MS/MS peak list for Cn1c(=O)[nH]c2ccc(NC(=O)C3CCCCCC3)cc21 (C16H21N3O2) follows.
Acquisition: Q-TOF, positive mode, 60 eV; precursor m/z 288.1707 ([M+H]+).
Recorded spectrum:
80.0489 (48%) (C5H6N+)
92.0492 (55%) (C6H6N+)
93.0572 (27%) (C6H7N+)
107.0607 (50%) (C6H7N2+)
109.0780 (25%)
119.0606 (81%) (C7H7N2+)
121.0760 (33%) (C7H9N2+)
147.0560 (40%) (C8H7N2O+)
148.0637 (43%) (C8H8N2O+)
149.0588 (100%)
163.0737 (69%)
164.0829 (58%) (C8H10N3O+)
CCS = 175.1
